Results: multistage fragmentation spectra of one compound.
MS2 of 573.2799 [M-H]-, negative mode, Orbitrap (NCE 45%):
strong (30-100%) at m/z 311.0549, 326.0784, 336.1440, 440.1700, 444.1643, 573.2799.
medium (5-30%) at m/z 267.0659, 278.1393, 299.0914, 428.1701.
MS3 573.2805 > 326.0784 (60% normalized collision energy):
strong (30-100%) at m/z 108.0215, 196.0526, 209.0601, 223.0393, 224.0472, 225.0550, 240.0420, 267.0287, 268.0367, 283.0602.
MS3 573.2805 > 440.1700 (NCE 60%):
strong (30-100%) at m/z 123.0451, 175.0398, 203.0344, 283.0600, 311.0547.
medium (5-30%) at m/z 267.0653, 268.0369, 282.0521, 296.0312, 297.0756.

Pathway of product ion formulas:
C30H41N2O9- -(C12H27N2O3)-> C18H14O6-
C30H41N2O9- -(C6H15NO2)-> C24H26NO7-
FORMULA	C30H42N2O9
CLASS	Benzene and substituted derivatives / Benzophenones
SMILES	CCc1c(O)cc(O)c(C(=O)c2ccc(OCCN3CCOCC3)c(OC)c2)c1CC(=O)N(CCOC)CCOC
